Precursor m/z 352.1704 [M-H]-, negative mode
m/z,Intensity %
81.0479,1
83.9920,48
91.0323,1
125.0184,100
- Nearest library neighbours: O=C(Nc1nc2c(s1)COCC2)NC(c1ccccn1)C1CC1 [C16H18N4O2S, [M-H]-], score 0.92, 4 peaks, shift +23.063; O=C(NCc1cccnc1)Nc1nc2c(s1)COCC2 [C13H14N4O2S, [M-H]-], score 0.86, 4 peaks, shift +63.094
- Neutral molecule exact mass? 353.1773
- Anyone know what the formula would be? C17H27N3O3S
- Major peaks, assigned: 125.0184 C5H5N2S-; 83.9920 C3H2NS-
- What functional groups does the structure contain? alcohol, urea, thiazole
- Proposed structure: CC1CC(C)(C)CC(CO)(NC(=O)Nc2nc3c(s2)COCC3)C1
- What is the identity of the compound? 1-[1-(hydroxymethyl)-3,3,5-trimethylcyclohexyl]-3-{4H,6H,7H-pyrano[4,3-d][1,3]thiazol-2-yl}urea
- Instrument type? Bruker timsTOF Pro 2
- Energy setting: 60 eV
- Collision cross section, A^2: 190.1
